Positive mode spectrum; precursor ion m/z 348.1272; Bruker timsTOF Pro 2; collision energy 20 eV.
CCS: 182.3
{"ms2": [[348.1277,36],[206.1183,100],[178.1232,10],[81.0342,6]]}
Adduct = [M+H]+
Neutral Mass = 347.1191
Precursor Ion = C18H22NO4S+
Fragments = 206.1183 C12H16NO2+; 178.1232 C11H16NO+; 81.0342 C5H5O+
Formula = C18H21NO4S
Rdbe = 9
Groups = amide, sulfone, benzene ring, furan
Smiles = O=C(c1ccc(CS(=O)(=O)c2ccccc2)o1)N1CCCCCC1
